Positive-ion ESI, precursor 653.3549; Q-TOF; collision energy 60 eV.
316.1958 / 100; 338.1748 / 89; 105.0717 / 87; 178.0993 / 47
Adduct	[2M+Na]+
Neutral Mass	315.1834
Formula	C19H25NO3
Fragments	178.0993 C11H14O2+; 105.0717 C8H9+
Groups	carboxylic acid, amide, benzene ring, piperidine
Smiles	Cc1cccc(CC(=O)N2CCC(C(=O)O)C3CCCCC32)c1
Name	1-[2-(3-methylphenyl)acetyl]-decahydroquinoline-4-carboxylic acid
